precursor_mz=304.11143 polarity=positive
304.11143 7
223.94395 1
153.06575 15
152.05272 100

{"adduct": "[M+H]+", "formula": "C15H17N3O2S", "fragments": "153.06575 C7H9N2O2+; 152.05272 C8H10NS+", "groups": "amide, pyridine, thiazole", "smiles": "CN(Cc1nc2c(s1)CCCC2)C(=O)c1ccc[nH]c1=O", "instrument": "Orbitrap ID-X", "collision_energy": "NCE 20%"}
